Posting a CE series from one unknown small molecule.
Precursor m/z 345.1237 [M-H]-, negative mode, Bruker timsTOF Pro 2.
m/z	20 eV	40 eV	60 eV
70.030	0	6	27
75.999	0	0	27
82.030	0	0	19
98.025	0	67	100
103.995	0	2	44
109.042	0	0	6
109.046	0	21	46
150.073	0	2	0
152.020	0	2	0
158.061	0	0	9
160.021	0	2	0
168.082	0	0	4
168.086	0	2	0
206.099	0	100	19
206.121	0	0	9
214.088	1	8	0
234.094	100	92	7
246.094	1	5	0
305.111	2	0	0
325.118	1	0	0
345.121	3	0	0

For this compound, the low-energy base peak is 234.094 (C13H13FNO2-) and the high-energy base peak is 98.025 (C4H4NO2-).
Key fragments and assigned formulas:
234.094 C13H13FNO2-; 109.046 C7H6F-; 103.995 C3F2NO-; 98.025 C4H4NO2-; 82.030 C4H4NO-; 75.999 C2F2N-; 70.030 C3H4NO-
Molecular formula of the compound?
C16H18F4N2O2
Report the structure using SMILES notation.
O=C(NCCCc1cccc(F)c1)C1CC(=O)N(CC(F)(F)F)C1
